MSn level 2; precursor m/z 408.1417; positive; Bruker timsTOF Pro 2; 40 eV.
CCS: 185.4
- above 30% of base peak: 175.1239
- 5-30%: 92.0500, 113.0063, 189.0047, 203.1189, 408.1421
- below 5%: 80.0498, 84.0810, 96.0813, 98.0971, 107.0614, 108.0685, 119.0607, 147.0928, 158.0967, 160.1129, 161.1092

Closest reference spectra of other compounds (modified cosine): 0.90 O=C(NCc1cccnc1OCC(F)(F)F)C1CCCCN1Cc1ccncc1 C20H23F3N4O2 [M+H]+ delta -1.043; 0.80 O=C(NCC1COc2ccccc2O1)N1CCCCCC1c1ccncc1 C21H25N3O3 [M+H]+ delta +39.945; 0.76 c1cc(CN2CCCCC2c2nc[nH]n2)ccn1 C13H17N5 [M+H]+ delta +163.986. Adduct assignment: [M+H]+. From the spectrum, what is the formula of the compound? C19H25N3O3S2. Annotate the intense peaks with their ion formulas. 203.1189 C12H15N2O+; 189.0047 C7H9O2S2+; 175.1239 C11H15N2+; 108.0685 C6H8N2+; 92.0500 C6H6N+. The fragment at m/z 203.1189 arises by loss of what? C7H11NO2S2. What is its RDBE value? 9. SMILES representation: CCS(=O)(=O)c1ccc(CNC(=O)C2CCCCN2Cc2ccncc2)s1.
